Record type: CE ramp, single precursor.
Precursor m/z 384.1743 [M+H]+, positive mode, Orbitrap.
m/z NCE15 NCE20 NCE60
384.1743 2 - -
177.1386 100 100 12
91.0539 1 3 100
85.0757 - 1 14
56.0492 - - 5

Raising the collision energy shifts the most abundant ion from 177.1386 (C11H17N2+) to 91.0539 (C7H7+).
{"formula": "C21H25N3O2S", "smiles": "CCOC(=O)c1ccc(NC(=S)N2CCN(Cc3ccccc3)CC2)cc1"}
